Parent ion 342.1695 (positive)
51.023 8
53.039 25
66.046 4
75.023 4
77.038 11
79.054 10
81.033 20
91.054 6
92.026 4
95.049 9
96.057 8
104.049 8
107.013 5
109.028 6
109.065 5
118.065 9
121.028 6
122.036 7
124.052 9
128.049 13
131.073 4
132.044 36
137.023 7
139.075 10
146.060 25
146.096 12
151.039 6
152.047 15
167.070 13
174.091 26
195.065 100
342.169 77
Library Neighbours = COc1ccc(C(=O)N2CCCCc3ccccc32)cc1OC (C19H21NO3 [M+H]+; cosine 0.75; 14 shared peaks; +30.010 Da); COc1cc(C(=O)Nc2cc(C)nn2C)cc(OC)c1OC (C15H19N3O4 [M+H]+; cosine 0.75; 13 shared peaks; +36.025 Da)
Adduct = [M+H]+
Candidate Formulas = C10H21F2N7O4 (-0.2 ppm), C12H27N3O6S (+0.5 ppm), C20H23NO4 (-1.4 ppm), C11H25FN5O4P (-1.7 ppm), C15H23F4NO3 (+2.4 ppm); 22 CHNOPSFCl formulas within 5 ppm
Formula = C20H23NO4
Fragments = 195.065 C10H11O4+, 174.091 C11H12NO+, 132.044 C8H6NO+
Diagnostic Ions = 77.038 = phenyl
Rdbe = 10
Smiles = COc1cc(C(=O)N2c3ccccc3CCC2C)cc(OC)c1OC
Instrument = Orbitrap ID-X, MSn scans merged into one pseudo-MS2
Collision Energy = NCE 20/30/40/60 merged
